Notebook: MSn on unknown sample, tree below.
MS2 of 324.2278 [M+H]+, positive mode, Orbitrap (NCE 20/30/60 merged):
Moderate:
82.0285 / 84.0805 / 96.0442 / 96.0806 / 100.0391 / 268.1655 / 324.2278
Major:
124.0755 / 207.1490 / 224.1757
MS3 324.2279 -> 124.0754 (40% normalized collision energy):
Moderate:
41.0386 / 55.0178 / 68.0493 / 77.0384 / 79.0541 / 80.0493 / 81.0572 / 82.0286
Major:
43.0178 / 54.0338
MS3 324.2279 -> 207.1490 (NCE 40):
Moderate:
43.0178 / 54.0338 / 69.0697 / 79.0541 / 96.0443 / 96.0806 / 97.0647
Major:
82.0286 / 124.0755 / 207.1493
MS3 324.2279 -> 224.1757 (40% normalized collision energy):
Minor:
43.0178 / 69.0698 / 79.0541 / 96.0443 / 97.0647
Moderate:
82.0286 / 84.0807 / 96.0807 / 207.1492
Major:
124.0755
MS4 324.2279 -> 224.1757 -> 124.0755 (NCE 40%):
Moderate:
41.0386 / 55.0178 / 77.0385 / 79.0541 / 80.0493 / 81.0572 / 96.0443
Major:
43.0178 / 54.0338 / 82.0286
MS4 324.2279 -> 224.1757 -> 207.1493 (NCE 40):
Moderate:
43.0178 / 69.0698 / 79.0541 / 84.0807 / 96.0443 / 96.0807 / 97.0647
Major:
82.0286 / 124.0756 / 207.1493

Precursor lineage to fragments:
C17H30N3O3+ -(C10H20N2O2)-> C7H10NO+
C17H30N3O3+ -(C5H11NO2)-> C12H19N2O+
C17H30N3O3+ -(C5H8O2)-> C12H22N3O+ -(C5H12N2)-> C7H10NO+
C17H30N3O3+ -(C5H8O2)-> C12H22N3O+ -(H3N)-> C12H19N2O+
Formula	C17H29N3O3
Smiles	CC(C)c1ocnc1CN1CCC(NC(=O)OC(C)(C)C)CC1
